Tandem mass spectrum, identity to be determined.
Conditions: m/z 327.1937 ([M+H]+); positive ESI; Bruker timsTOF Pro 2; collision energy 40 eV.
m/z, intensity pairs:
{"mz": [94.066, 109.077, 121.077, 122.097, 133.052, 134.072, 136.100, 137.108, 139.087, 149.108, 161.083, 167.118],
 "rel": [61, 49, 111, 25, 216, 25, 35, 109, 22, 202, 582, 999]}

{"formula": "C17H22N6O", "smiles": "CCn1cc(C2OCCC2CNc2[nH]nc(C3CC3)c2C#N)cn1"}
